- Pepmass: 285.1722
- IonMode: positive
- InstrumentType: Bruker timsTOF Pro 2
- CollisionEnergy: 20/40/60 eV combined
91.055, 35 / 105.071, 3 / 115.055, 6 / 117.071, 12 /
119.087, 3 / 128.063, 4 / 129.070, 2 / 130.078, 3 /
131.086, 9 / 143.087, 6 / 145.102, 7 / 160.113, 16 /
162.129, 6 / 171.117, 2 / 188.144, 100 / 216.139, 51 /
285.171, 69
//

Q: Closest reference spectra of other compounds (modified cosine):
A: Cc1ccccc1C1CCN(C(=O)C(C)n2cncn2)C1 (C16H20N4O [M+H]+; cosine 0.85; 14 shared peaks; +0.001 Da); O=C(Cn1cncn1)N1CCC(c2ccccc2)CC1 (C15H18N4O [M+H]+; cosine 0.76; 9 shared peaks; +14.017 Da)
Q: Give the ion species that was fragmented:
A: [M+H]+
Q: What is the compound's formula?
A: C16H20N4O
Q: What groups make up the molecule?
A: amide; benzene ring; pyrrolidine
Q: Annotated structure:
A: CC(C(=O)N1CCC(Cc2ccccc2)C1)n1cncn1
